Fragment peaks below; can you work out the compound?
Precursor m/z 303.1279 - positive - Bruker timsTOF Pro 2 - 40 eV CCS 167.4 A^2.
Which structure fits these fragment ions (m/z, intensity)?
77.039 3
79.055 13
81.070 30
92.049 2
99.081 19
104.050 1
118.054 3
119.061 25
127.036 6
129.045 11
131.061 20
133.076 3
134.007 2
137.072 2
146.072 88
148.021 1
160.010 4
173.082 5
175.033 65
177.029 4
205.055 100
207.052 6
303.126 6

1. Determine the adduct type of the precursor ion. [M+H]+
2. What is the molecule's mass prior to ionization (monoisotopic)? 302.1201
3. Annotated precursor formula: C15H19N4OS+
4. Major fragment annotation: 205.055 C9H9N4S+; 99.081 C6H11O+; 81.070 C6H9+
5. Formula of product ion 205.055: C9H9N4S+
6. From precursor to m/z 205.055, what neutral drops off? C6H10O
7. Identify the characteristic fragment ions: 77.039 = phenyl
8. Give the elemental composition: C15H18N4OS
9. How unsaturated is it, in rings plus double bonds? 9
10. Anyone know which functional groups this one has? thioether, benzene ring, imidazole
11. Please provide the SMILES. Cn1c2ccccc2n2c(SCC3CCCCO3)nnc12
12. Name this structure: 7-methyl-3-{[(oxan-2-yl)methyl]sulfanyl}-2,4,5,7-tetraazatricyclo[6.4.0.0,2,6]dodeca-1(12),3,5,8,10-pentaene
